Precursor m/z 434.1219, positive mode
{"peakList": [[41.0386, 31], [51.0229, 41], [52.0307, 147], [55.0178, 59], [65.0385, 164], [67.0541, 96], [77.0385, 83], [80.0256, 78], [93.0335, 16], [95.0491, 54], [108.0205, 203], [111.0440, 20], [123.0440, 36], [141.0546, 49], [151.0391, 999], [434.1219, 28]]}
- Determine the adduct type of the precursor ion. [M+H]+
- Monoisotopic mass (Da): 433.1137
- Empirical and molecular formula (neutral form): C22H18F3NO5
- Precursor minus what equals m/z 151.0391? C14H12F3NO2
- Connectivity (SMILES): COc1cccc(Oc2ccc(C(F)(F)F)cc2NC(=O)c2ccc(O)c(OC)c2)c1
- Instrument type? Orbitrap ID-X, MSn scans merged into one pseudo-MS2
- Collision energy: stepped or merged NCE 15/20/40/60
